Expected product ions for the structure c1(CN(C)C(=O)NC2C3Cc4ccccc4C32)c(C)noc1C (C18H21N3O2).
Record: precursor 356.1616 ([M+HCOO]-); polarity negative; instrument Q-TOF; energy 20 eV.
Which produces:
(84.0450 11) <C4H6NO->
(170.0617 43) <C11H8NO->
(182.0948 100) <C8H12N3O2->
(201.1036 9) <C12H13N2O->
(272.0829 5)
(310.1542 43) <C18H20N3O2->
Ion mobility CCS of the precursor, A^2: 191.8
